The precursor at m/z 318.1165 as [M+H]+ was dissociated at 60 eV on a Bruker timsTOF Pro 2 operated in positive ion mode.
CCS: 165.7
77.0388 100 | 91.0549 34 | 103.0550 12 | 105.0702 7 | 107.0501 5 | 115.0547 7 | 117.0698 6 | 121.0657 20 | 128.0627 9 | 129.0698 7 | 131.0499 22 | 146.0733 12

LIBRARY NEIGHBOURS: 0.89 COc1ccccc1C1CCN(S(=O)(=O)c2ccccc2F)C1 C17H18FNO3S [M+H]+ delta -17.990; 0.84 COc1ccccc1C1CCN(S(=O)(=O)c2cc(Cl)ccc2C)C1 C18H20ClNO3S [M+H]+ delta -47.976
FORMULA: C17H19NO3S
SMILES: COc1ccccc1C1CCN(S(=O)(=O)c2ccccc2)C1
